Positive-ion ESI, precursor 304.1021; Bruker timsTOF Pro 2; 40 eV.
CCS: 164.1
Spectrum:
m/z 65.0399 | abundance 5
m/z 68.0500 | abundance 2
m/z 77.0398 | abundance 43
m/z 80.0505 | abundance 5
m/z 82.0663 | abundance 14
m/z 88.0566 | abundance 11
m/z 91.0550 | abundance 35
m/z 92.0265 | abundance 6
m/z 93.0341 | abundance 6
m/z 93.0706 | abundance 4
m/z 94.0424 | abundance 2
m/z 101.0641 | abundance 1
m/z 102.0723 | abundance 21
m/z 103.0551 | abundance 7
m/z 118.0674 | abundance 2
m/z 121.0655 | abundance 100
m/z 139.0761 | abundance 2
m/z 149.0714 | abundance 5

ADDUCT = [M+H]+
FORMULA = C13H18FNO4S
NAME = [(2S,4S)-1-(3-ethoxybenzenesulfonyl)-4-fluoropyrrolidin-2-yl]methanol
SMILES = CCOc1cccc(S(=O)(=O)N2CC(F)CC2CO)c1
